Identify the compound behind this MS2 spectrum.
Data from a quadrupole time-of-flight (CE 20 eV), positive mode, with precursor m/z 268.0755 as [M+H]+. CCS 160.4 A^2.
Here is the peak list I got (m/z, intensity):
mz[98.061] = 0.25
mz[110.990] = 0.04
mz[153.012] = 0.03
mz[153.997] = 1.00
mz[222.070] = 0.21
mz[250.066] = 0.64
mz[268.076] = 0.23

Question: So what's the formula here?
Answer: C11H13N3O3S
Question: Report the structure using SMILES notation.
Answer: CN1CCC(NC(=O)c2ccc(C(N)=O)s2)C1=O
